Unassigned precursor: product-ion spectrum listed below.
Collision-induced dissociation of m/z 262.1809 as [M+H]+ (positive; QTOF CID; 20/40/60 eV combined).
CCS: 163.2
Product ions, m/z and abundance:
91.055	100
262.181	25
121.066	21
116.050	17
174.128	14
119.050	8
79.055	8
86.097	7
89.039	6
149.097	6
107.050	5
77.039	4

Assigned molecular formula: C16H23NO2
Structure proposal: CC(C)(C(=O)O)C(NCC1CCC1)c1ccccc1
